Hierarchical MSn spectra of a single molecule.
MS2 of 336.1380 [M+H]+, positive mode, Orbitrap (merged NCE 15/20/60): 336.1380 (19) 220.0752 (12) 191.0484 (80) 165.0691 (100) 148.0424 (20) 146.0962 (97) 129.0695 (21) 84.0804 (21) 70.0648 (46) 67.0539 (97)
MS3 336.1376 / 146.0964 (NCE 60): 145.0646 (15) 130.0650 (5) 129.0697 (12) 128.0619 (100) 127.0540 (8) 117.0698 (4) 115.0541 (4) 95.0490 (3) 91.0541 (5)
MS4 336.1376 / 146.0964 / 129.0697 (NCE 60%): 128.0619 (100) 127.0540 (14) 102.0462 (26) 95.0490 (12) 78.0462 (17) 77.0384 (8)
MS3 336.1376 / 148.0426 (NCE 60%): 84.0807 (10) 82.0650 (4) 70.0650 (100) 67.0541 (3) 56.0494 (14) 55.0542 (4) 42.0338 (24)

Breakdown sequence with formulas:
C16H22N3O3S+, minus C6H10N2O3S gives C10H12N+, minus H3N gives C10H9+
C16H22N3O3S+, minus C11H12N2O gives C5H10NO2S+
1. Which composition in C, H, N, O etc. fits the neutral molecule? C16H21N3O3S
2. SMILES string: NS(=O)(=O)CC1CCCN1C(=O)NC1C2Cc3ccccc3C21
